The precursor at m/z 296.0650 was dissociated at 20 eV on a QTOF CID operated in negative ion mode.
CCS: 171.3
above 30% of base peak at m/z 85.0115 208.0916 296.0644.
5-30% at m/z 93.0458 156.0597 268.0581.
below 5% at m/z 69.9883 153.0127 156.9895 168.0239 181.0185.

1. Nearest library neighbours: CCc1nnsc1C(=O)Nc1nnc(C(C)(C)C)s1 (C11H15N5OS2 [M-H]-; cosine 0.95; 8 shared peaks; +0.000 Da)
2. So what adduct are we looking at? [M-H]-
3. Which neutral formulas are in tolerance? C8H16N3O7P (-1.0 ppm), C11H15N5OS2 (+1.6 ppm), C15H14ClF2NO (-3.1 ppm), C10H11F4N3O3 (-4.6 ppm); 45 CHNOPSFCl formulas within 10 ppm
4. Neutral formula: C11H15N5OS2
5. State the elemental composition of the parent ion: C11H14N5OS2-
6. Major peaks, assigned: 156.0597 C6H10N3S-; 153.0127 C6H5N2OS-
7. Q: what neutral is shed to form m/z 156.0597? C5H4N2OS
8. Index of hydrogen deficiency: 7
9. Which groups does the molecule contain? amide
10. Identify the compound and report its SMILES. CCc1nnsc1C(=O)Nc1nnc(CC(C)C)s1
